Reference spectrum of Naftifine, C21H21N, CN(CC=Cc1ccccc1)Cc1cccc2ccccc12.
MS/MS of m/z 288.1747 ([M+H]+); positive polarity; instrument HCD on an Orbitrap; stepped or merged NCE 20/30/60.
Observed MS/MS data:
[91.0540,9] "C7H7+";[115.0541,28] "C9H7+";[117.0696,100] "C9H9+";[141.0697,45] "C11H9+";[170.0965,3] "C12H12N+";[288.1754,4] "C21H22N+"
